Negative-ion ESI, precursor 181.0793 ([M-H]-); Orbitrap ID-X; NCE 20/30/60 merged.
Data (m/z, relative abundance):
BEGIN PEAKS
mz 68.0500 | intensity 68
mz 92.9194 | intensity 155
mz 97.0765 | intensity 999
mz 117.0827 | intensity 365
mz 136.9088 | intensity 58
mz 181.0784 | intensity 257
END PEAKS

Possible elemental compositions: C6H12F2N2O2 (-0.6 ppm), C11H15Cl (+1.9 ppm), C7H16FO2P (-3.4 ppm), C8H16ClFO (-4.4 ppm). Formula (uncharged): C6H12F2N2O2. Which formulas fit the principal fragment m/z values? 117.0827 C5H10FN2-, 97.0765 C5H9N2-, 68.0500 C4H6N-. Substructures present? carboxylic acid; primary amine. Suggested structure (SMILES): C(CCN)C(N)(C(=O)O)C(F)F. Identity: Eflornithine.
